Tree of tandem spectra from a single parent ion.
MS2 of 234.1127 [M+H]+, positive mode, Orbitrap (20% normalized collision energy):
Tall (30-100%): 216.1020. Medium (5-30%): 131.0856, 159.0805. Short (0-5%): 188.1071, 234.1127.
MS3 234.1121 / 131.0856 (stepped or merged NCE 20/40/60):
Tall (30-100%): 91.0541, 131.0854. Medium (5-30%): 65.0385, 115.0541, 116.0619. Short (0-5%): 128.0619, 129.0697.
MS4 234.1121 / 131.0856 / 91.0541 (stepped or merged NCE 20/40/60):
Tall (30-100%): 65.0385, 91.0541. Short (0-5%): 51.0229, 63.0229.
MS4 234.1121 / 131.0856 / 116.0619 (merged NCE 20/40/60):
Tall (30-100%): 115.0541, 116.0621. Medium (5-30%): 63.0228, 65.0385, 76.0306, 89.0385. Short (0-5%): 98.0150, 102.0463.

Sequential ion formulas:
C13H16NO3+, minus C3H5NO3 gives C10H11+, minus C3H4 gives C7H7+
C13H16NO3+, minus C3H5NO3 gives C10H11+, minus CH3 gives C9H8+
{"formula": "C13H15NO3", "name": "3-benzyl-1-methyl-2-oxopyrrolidine-3-carboxylic acid", "smiles": "CN1CCC(Cc2ccccc2)(C(=O)O)C1=O"}
